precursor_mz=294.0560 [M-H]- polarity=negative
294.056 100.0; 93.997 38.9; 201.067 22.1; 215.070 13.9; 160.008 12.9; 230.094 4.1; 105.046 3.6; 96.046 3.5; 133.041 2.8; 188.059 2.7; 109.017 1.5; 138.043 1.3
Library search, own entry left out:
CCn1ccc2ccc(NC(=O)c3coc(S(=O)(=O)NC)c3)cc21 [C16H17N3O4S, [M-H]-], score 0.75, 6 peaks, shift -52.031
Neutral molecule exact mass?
295.0627
Formulas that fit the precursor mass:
C12H13N3O4S (+2.0 ppm), C9H11F6NO3 (-3.5 ppm), C10H15FNO6P (+4.0 ppm), C8H17F3NO3PS (+4.7 ppm); 50 CHNOPSFCl formulas within 10 ppm
Formula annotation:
C12H13N3O4S
Q: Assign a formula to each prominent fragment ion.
201.067 C11H9N2O2-, 160.008 C5H6NO3S-, 105.046 C6H5N2-, 96.046 C5H6NO-, 93.997 CH4NO2S-
Notes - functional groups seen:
amide, sulfonamide, pyridine, furan
Which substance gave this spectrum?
5-(methylsulfamoyl)-N-[(pyridin-3-yl)methyl]furan-3-carboxamide
2D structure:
CNS(=O)(=O)c1cc(C(=O)NCc2cccnc2)co1
Instrument:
Bruker timsTOF Pro 2
Which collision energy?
20 eV
Collision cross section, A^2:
174.7
